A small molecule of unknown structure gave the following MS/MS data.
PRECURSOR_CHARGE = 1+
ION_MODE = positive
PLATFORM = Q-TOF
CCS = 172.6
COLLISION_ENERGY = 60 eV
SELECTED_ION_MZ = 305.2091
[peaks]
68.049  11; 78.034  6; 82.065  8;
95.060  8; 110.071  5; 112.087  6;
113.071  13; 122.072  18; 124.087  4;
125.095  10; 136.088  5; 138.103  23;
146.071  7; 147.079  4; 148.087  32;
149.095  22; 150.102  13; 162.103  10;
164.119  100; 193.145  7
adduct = [M+H]+
formula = C15H24N6O
groups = secondary amine
smiles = n1c(C(C)C)nc2n1CC(NCc1nnc(C(C)C)o1)CC2
